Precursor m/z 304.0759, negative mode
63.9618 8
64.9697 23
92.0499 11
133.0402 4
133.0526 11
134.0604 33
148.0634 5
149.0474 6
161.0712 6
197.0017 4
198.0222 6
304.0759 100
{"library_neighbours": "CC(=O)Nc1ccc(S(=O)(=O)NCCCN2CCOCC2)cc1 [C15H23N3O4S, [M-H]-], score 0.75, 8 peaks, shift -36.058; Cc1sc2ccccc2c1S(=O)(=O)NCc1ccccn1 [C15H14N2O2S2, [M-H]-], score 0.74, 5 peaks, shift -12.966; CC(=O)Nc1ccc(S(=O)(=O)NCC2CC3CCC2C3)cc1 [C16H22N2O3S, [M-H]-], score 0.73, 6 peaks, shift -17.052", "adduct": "[M-H]-", "neutral_mass": "305.0834", "formula": "C14H15N3O3S", "precursor_ion": "C14H14N3O3S-", "groups": "amide, sulfonamide, benzene ring, pyridine", "smiles": "CC(=O)Nc1ccc(S(=O)(=O)NCc2cccnc2)cc1", "instrument": "Orbitrap ID-X", "collision_energy": "merged NCE 20/45/60"}
